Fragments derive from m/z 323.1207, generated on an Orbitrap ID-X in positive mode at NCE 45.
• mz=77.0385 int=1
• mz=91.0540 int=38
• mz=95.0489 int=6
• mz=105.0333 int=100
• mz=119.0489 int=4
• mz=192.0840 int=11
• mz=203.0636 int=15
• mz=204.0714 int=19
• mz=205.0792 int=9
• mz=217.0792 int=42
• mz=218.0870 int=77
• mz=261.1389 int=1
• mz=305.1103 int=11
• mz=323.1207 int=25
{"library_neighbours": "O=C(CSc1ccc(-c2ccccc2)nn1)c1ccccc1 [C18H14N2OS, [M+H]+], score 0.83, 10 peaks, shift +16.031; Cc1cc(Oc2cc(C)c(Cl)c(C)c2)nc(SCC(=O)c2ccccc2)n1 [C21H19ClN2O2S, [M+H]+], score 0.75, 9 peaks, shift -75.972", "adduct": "[M+H]+", "neutral_mass": "322.1140", "formula": "C19H18N2OS", "smiles": "C1CCCc2c(C#N)c(SCC(=O)c3ccccc3)nc(C)c21"}
